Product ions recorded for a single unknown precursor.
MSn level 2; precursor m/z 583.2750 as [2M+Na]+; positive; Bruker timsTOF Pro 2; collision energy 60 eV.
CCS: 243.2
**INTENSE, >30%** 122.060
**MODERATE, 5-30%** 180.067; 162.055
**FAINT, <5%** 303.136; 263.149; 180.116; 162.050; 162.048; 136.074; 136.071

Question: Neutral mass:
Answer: 280.1423
Question: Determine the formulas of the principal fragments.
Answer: 180.067 C9H10NO3+; 162.055 C9H8NO2+; 136.074 C6H11NNaO+; 122.060 C7H8NO+
Question: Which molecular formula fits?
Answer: C14H20N2O4
Question: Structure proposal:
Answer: Cc1ccc(C(=O)N(CC(=O)O)C2CCOCC2)n1C
Question: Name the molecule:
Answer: 2-[1-(1,5-dimethyl-1H-pyrrol-2-yl)-N-(oxan-4-yl)formamido]acetic acid
